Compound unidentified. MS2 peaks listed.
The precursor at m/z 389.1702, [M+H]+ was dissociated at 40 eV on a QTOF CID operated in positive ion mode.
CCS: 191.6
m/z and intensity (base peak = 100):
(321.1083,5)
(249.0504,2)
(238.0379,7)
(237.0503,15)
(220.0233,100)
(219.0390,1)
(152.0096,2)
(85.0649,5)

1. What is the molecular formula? C21H25FN2O2S
2. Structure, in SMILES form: C1CCCC1N(CC1CCCO1)C(=O)c1csc(Cc2cccc(F)c2)n1
